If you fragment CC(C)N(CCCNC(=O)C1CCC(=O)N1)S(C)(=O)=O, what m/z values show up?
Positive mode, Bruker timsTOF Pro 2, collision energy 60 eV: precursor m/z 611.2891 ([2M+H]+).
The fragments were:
169.097 26
153.070 100
136.043 10
84.044 19
